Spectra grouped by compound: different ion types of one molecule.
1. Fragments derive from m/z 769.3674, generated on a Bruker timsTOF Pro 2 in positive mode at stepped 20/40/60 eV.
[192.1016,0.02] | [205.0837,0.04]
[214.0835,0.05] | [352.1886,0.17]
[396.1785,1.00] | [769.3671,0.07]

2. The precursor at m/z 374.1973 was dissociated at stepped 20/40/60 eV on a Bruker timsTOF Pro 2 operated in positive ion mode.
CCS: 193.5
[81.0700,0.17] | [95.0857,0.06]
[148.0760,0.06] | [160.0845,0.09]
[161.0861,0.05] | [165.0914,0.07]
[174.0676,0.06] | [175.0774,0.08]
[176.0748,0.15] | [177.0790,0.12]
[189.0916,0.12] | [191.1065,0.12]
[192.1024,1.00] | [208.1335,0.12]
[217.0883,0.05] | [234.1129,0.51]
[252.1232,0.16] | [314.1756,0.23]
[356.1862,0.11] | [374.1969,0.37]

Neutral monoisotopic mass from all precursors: 373.1891 from 769.3674 as [2M+Na]+; 373.1900 from 374.1973 as [M+H]+.
Formula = C21H27NO5
Fragments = from the [2M+Na]+ precursor, 396.1785 C21H27NNaO5+, 352.1886 C20H27NNaO3+, 214.0835 C11H13NNaO2+, 205.0837 C10H14NaO3+
Smiles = COc1cc2c(cc1OC)C(CC(=O)O)N(C(=O)CC1C=CCCC1)CC2
